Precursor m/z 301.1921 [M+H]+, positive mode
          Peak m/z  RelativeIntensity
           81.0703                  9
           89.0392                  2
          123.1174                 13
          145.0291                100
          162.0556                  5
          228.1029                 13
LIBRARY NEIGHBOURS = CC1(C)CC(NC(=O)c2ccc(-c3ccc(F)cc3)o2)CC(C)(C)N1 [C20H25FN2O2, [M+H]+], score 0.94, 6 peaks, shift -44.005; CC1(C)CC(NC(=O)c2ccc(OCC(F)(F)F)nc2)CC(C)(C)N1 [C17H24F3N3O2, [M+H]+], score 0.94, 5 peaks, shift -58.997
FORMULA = C18H24N2O2
RDBE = 8
GROUPS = amide; secondary amine; benzene ring; piperidine; furan
SMILES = CC1(C)CC(NC(=O)c2cc3ccccc3o2)CC(C)(C)N1
NAME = N-(2,2,6,6-tetramethylpiperidin-4-yl)-1-benzofuran-2-carboxamide
INSTRUMENT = Bruker timsTOF Pro 2
COLLISION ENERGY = 40 eV
CCS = 175.4
